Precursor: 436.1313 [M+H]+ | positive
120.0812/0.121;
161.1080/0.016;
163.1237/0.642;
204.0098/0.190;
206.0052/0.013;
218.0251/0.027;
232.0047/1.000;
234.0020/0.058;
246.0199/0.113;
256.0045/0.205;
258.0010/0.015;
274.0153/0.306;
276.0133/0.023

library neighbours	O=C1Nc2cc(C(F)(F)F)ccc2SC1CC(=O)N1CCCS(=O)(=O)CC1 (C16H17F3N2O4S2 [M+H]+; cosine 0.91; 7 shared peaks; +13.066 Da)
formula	C21H20F3N3O2S
precursor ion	C21H21F3N3O2S+
smiles	O=C1Nc2cc(C(F)(F)F)ccc2SC1CC(=O)N1CCN(c2ccccc2)CC1
instrument	Bruker timsTOF Pro 2
collision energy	40 eV
ccs	199.2
